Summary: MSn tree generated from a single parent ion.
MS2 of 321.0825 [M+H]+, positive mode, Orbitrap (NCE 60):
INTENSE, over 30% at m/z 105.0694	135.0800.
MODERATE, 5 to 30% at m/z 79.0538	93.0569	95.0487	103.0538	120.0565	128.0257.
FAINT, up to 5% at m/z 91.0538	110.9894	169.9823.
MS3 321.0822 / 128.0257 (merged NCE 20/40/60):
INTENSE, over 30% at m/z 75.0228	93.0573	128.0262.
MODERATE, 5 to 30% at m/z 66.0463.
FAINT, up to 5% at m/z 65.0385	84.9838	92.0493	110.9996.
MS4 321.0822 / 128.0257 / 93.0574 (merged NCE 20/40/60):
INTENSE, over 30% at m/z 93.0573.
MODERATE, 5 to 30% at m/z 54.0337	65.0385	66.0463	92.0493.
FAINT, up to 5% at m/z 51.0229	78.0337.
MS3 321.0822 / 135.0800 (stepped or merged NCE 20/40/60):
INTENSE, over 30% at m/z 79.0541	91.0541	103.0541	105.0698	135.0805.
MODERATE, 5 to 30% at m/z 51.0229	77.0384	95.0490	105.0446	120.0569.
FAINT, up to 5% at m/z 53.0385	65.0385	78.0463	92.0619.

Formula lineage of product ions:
C16H18ClN2OS+, minus C10H11NOS gives C6H7ClN+, minus Cl gives C6H7N+
C16H18ClN2OS+, minus C7H7ClN2S gives C9H11O+
{"formula": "C16H17ClN2OS", "smiles": "COc1ccc(CCNC(=S)Nc2cccc(Cl)c2)cc1"}
